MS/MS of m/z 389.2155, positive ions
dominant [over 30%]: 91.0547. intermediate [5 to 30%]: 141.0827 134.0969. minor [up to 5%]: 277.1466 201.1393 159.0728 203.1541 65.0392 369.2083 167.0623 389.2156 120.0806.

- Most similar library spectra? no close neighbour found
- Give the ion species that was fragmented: [M+H]+
- State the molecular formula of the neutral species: C21H26F2N4O
- Key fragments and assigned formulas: 141.0827 C7H10FN2+; 134.0969 C9H12N+; 91.0547 C7H7+
- Characteristic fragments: 91.0547 = benzyl/tropylium
- Functional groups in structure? amide, tertiary amine, benzene ring, pyrrolidine, pyrazole
- Structure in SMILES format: c1(C)nn(C(F)F)c(C)c1CC(=O)N1CC2CN(Cc3ccccc3)CC2C1
- Instrument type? Bruker timsTOF Pro 2
- Collision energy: 40 eV
- CCS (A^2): 186.3
